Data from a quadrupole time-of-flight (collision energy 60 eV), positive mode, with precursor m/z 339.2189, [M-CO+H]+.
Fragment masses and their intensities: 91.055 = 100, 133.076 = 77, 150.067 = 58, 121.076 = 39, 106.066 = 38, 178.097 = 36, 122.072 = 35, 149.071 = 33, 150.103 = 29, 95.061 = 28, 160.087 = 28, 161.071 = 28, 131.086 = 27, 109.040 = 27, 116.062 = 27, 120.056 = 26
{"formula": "C21H26N4O2", "rdbe": "11", "name": "N-[2-(2-oxopyrrolidin-1-yl)-1-phenylethyl]-2-(4,5,6,7-tetrahydro-1H-indazol-3-yl)acetamide", "smiles": "O=C(Cc1n[nH]c2c1CCCC2)NC(CN1CCCC1=O)c1ccccc1"}
